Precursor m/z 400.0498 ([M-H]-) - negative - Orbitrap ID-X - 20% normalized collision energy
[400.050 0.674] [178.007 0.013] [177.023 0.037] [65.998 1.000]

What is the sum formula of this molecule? C20H11N5O3S. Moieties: thioether, benzene ring, pyridine. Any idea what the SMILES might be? N=C1C(=Cc2coc3ccccc3c2=O)C(=O)N=C2SC(c3ccncc3)=NN12.
